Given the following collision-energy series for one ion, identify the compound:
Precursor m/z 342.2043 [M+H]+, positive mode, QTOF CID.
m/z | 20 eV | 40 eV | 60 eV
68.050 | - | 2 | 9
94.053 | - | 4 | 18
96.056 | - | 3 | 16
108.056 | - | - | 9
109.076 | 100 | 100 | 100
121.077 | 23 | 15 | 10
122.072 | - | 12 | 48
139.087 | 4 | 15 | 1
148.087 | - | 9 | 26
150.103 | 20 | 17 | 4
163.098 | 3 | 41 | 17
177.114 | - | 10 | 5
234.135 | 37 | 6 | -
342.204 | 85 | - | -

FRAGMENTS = 234.135 C11H16N5O+; 163.098 C8H11N4+; 150.103 C8H12N3+; 148.087 C8H10N3+; 139.087 C7H11N2O+; 122.072 C6H8N3+; 121.077 C7H9N2+; 109.076 C6H9N2+
FORMULA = C17H23N7O
SMILES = c1(N2CCN(C(=O)CN3CCc4c(ncn4C)C3)CC2)ncccn1
